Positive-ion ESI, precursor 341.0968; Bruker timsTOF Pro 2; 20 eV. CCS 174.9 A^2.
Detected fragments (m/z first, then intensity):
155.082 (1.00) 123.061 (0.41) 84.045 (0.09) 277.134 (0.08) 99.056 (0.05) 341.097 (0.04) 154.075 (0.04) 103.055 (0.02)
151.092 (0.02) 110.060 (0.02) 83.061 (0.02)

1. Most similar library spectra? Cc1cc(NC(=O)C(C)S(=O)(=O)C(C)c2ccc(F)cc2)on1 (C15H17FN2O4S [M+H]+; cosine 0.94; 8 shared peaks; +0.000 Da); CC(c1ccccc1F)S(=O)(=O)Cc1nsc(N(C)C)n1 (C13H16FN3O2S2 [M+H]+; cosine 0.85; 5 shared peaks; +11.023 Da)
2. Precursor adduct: [M+H]+
3. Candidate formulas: C15H17FN2O4S (+0.6 ppm), C9H17ClN6O6 (-0.8 ppm), C10H15ClF6N4 (+1.7 ppm), C15H20N2O3S2 (-5.9 ppm); 93 CHNOPSFCl formulas within 10 ppm
4. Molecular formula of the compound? C15H17FN2O4S
5. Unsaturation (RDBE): 8
6. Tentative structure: O=C(Nc1cc(C)no1)C(C)S(=O)(=O)C(C)c1ccccc1F
7. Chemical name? 2-[1-(2-fluorophenyl)ethanesulfonyl]-N-(3-methyl-1,2-oxazol-5-yl)propanamide
